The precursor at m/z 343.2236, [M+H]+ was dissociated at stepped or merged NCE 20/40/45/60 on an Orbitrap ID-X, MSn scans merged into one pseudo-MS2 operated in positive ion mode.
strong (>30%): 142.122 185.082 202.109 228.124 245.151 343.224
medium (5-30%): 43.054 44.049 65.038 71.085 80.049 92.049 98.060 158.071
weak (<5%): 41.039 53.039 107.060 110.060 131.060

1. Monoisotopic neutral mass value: 342.2168
2. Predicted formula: C18H26N6O
3. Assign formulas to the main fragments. 228.124 C12H14N5+, 185.082 C10H9N4+, 142.122 C8H16NO+
4. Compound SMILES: CCC(CC)C(=O)NCCNc1ccc(Nc2cccc(C)n2)nn1
